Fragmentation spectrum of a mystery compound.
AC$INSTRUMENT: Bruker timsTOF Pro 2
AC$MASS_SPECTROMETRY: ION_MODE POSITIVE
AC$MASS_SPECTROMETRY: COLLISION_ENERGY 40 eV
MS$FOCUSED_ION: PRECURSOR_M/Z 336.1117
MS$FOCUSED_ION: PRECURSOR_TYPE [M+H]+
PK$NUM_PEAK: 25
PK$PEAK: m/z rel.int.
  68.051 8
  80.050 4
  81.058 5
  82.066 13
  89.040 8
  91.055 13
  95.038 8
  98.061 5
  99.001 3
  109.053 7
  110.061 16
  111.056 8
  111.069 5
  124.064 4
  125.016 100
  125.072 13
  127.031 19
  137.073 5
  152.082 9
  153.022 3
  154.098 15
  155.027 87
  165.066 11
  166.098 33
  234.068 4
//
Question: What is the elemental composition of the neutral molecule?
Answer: C16H18ClN3O3
Question: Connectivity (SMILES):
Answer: c1cc(Cl)c(C)c(OCC(=O)N2CCC(c3nc(C)no3)C2)c1
